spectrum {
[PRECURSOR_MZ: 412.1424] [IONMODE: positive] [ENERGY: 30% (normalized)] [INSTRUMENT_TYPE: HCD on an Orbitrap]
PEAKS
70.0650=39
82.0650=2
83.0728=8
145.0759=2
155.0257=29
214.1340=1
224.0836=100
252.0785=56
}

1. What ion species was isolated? [M+H]+
2. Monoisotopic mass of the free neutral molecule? 411.1350
3. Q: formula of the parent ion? C22H23ClN3O3+
4. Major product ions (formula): 252.0785 C13H15ClNO2+, 224.0836 C12H15ClNO+, 155.0257 C8H8ClO+, 83.0728 C5H9N+, 70.0650 C4H8N+
5. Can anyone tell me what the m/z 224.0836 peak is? C12H15ClNO+
6. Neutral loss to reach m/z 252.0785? C9H8N2O
7. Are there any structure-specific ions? 70.0650 = pyrrolinium (proline/pyrrolidine immonium)
8. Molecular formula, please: C22H22ClN3O3
9. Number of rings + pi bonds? 13
10. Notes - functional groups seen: amide, benzene ring, pyrrolidine, aryl chloride
11. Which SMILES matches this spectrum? Cc1cccc(-c2noc(C3CCCN3C(=O)COc3ccc(Cl)cc3C)n2)c1
12. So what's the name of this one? 2-(4-CHLORO-2-METHYLPHENOXY)-1-{2-[3-(3-METHYLPHENYL)-1,2,4-OXADIAZOL-5-YL]PYRROLIDIN-1-YL}ETHAN-1-ONE
